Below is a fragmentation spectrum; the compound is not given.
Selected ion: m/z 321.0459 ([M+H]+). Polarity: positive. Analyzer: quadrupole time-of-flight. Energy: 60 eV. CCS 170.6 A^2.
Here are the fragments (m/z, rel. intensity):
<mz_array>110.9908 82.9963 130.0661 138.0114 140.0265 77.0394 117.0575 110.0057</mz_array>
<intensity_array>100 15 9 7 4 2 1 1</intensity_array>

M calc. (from [M+H]+): 321.0459 - 1.0073 = 320.0386 Da
Elemental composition C15H13ClN2O2S (0.0 ppm, RDBE 10), picked from 96 formulas within 10 ppm.
Identify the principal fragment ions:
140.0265 C7H7ClN+, loss of C8H7NO2S
138.0114 C7H5ClN+, loss of C8H9NO2S
130.0661 C9H8N+, loss of C6H6ClNO2S
110.9908 C5H3OS+, loss of C10H11ClN2O
82.9963 C4H3S+, loss of C11H11ClN2O2
Possible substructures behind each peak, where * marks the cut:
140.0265 *CN(*)c1ccccc1Cl
138.0114 *CN(*)c1ccccc1Cl
110.9908 *C(=O)c1ccsc1
82.9963 *c1ccsc1
The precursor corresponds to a C15H13ClN2O2S species with structure O=C(NC1CCN(c2ccccc2Cl)C1=O)c1ccsc1.
